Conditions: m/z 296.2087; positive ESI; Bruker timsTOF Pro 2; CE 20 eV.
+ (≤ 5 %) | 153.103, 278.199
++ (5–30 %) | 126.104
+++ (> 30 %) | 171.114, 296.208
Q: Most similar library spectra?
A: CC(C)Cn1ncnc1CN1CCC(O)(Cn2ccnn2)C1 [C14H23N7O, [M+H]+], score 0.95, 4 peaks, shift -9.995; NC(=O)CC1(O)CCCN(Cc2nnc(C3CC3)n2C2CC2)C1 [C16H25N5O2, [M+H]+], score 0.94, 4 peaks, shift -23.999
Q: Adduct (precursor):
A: [M+H]+
Q: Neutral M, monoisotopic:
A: 295.2008
Q: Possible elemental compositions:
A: C11H26FN5O3 (-1.8 ppm), C14H25N5O2 (+2.0 ppm), C9H26ClN9 (+4.9 ppm); 7 CHNOPSFCl formulas within 10 ppm
Q: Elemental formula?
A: C14H25N5O2
Q: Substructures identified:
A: amide, alcohol, tertiary amine, piperidine
Q: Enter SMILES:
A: CCCn1c(C)nnc1CN1CCCC(O)(CC(N)=O)C1
Q: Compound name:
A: 2-{3-hydroxy-1-[(5-methyl-4-propyl-4H-1,2,4-triazol-3-yl)methyl]piperidin-3-yl}acetamide
